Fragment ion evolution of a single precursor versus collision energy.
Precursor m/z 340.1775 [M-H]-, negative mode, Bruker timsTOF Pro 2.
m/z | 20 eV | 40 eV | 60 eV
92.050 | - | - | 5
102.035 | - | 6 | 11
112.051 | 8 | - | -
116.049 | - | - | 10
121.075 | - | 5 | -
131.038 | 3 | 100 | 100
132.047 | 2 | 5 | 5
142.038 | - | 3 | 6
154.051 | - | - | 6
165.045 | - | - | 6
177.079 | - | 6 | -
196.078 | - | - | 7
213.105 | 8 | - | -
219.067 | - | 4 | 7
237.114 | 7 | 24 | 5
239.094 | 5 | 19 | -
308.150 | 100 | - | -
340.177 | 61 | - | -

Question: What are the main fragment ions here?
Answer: 308.150 C17H18N5O-, 239.094 C13H11N4O-, 237.114 C14H13N4-, 102.035 C7H4N-
Question: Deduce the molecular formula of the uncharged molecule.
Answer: C18H23N5O2
Question: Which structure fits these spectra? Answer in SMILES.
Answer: COCc1n[nH]c(C2CCCCN2Cc2cc(C#N)ccc2OC)n1
